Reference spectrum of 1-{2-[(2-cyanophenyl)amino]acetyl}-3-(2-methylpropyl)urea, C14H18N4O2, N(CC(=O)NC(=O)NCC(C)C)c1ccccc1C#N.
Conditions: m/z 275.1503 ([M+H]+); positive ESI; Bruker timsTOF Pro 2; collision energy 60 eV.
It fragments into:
above 30% of base peak: 77.039 [C6H5+]	104.050 [C7H6N+]	131.061 [C8H7N2+] | below 5%: 101.034 [C3H5N2O2+]
CCS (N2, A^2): 162.1
